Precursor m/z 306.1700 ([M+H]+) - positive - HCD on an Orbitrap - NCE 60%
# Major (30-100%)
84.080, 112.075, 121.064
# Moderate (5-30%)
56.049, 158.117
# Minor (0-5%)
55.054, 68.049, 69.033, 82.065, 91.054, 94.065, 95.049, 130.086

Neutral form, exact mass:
305.1627
What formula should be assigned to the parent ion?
C17H24NO4+
Major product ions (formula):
158.117 C8H16NO2+, 130.086 C6H12NO2+, 121.064 C8H9O+, 112.075 C6H10NO+, 94.065 C6H8N+, 84.080 C5H10N+, 56.049 C3H6N+
Interpret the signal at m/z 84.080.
C5H10N+
How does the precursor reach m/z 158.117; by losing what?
C9H8O2
Which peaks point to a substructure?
121.064 = methoxybenzyl, 91.054 = benzyl/tropylium, 84.080 = tetrahydropyridinium (piperidine type)
Molecular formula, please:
C17H23NO4
Degrees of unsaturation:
7
Substructures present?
ester, amide, methoxy, benzene ring, piperidine
State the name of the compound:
ethyl 1-[(4-methoxyphenyl)acetyl]-4-piperidinecarboxylate
Q: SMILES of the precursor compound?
CCOC(=O)C1CCN(C(=O)Cc2ccc(OC)cc2)CC1
